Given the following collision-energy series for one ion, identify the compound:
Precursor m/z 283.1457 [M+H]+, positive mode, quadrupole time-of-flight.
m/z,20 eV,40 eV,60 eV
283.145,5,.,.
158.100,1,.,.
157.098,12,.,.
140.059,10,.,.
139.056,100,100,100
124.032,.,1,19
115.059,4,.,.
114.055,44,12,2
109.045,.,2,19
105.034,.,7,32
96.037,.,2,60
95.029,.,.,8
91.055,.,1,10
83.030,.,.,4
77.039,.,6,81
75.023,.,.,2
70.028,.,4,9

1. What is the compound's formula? C14H19FN2O3
2. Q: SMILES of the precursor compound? COc1ccc(CN(C)C(=O)N2CCOCC2)cc1F
